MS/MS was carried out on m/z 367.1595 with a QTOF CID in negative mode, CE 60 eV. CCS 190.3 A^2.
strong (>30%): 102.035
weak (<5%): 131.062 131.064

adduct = [M+HCOO]-
neutral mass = 322.1605
formula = C16H20F2N4O
fragments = 131.062 C8H7N2-; 102.035 C7H4N-
rdbe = 8
smiles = N#Cc1cccc(CNC(=O)NC2CCN(CC(F)F)CC2)c1
name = 1-[(3-cyanophenyl)methyl]-3-[1-(2,2-difluoroethyl)piperidin-4-yl]urea
